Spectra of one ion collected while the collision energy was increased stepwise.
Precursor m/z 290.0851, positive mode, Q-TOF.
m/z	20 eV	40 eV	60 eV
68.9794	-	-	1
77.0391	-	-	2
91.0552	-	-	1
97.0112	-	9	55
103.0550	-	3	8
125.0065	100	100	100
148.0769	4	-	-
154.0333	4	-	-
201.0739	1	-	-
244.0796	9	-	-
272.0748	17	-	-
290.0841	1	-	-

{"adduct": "[M+H]+", "fragments": "272.0748 C15H14NO2S+, 125.0065 C6H5OS+, 97.0112 C5H5S+", "formula": "C15H15NO3S", "smiles": "Cc1cscc1C(=O)NCC(C(=O)O)c1ccccc1", "name": "3-[(4-methylthiophen-3-yl)formamido]-2-phenylpropanoic acid"}
